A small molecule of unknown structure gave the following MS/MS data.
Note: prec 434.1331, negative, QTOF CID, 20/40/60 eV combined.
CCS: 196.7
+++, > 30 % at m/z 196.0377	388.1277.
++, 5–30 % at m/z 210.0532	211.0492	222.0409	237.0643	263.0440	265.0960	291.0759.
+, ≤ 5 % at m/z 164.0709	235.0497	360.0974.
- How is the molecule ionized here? [M+HCOO]-
- Formula, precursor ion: C21H19F3N3O4-
- Provide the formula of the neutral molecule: C20H18F3N3O2
- Write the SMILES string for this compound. C1(C(=O)NCc2ccco2)CCCN1c1ccnc2cc(C(F)(F)F)ccc12
